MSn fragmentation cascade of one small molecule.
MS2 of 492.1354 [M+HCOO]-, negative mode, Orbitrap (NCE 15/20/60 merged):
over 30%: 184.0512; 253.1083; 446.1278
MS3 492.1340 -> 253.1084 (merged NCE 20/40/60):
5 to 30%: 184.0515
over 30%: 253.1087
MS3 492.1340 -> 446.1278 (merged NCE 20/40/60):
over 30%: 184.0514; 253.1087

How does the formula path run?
C24H22N5O5S- -(CH2O2)-> C23H20N5O3S-
{"formula": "C23H21N5O3S", "class": "Diazinanes / Piperazines", "smiles": "S=C(NCc1ccc2c(c1)OCO2)N1CCN(c2ncnc3c2oc2ccccc23)CC1", "name": "Amuvatinib"}
